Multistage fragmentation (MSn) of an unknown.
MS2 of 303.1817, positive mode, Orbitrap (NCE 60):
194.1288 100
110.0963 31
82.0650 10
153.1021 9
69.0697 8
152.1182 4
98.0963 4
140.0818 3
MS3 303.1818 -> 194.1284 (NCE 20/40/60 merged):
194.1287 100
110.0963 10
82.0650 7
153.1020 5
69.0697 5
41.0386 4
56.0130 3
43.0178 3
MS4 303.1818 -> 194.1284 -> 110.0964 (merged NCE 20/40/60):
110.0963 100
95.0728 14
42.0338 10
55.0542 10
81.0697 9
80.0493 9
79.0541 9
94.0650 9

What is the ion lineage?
C16H23N4O2+ -(C6H7NO)-> C10H16N3O+ -(C3H4N2O)-> C7H12N+
Ion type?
[M+H]+
What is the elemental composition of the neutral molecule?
C16H22N4O2
Assigned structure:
Cc1nc(CN2CCC(COc3ccncc3C)CC2)no1
